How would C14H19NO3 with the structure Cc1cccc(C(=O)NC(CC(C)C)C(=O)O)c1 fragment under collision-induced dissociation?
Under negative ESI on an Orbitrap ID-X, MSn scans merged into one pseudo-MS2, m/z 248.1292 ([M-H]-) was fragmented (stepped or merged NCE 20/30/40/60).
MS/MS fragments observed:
82.0656:6 91.0548:13 204.1382:100 248.1273:46
